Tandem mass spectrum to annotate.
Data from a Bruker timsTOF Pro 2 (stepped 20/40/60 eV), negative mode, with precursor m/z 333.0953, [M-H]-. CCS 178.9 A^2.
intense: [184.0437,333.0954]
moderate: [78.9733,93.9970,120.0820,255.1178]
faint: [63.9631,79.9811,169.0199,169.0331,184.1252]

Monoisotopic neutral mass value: 334.1021. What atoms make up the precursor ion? C13H21N2O4S2-. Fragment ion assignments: 255.1178 C12H19N2O2S-; 184.0437 C8H10NO2S-; 93.9970 CH4NO2S-. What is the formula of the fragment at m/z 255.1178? C12H19N2O2S-. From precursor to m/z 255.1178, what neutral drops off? CH2O2S. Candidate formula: C13H22N2O4S2. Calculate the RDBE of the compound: 4. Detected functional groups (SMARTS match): sulfonamide; benzene ring. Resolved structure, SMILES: CCc1ccc(S(=O)(=O)NCC(C)(C)NS(C)(=O)=O)cc1.
